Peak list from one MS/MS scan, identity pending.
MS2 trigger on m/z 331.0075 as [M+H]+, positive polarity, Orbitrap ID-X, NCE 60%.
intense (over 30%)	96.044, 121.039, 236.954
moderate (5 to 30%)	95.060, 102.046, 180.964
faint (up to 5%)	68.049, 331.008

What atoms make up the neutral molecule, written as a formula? C15H11BrN2O2
What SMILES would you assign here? Cc1c(C(=O)Nc2cccnc2)oc2ccc(Br)cc12
